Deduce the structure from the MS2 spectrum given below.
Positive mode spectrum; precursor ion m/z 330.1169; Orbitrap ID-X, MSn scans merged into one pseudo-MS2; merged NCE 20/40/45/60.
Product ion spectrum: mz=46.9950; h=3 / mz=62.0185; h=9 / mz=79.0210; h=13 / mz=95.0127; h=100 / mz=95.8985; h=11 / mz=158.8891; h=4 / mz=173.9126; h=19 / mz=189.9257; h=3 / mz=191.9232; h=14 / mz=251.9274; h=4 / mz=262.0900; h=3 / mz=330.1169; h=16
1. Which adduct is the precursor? [M+H-H2O]+
2. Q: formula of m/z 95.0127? C5H3O2+
3. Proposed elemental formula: C18H21NO4S
4. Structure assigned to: CaCCinh-A01
5. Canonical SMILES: CC(C)(C)C1CCc2c(sc(NC(=O)c3ccco3)c2C(=O)O)C1
